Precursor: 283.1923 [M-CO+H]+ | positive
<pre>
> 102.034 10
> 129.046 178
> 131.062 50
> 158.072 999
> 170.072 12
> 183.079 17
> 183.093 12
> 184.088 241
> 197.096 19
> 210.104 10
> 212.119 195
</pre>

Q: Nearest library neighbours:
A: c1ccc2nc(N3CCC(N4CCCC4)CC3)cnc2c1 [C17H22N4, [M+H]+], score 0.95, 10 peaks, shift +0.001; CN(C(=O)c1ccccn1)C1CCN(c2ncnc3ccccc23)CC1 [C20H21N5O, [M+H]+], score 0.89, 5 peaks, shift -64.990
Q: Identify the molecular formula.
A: C18H22N4O
Q: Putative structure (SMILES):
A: COC1CC(c2nc(C)c(C)[nH]2)N(Cc2ccc(C#N)cc2)C1
Q: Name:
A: 4-{[(2S,4R)-2-(4,5-dimethyl-1H-imidazol-2-yl)-4-methoxypyrrolidin-1-yl]methyl}benzonitrile
Q: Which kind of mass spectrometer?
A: Bruker timsTOF Pro 2
Q: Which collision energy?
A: 40 eV
Q: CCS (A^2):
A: 161.4
